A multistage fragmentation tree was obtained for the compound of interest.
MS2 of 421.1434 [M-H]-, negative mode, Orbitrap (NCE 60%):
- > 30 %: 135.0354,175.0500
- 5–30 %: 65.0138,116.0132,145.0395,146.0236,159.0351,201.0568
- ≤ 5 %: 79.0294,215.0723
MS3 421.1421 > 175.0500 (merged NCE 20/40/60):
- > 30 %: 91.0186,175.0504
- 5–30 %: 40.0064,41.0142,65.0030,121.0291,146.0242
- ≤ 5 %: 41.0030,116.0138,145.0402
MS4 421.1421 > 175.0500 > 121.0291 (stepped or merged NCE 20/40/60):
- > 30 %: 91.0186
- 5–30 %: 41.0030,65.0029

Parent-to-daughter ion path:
C21H18FN6O3- -(C14H13FNO2)-> C7H5N5O- -(C2H2N2)-> C5H3N3O-
What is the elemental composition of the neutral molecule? C21H19FN6O3. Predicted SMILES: C(Nc1nc(NCCO)c2cnn(-c3ccc(F)cc3)c2n1)c1ccc2c(c1)OCO2.
